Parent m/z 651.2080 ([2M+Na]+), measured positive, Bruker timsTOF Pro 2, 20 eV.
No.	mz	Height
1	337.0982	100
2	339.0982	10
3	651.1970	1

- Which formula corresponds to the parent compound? C17H18N2O2S
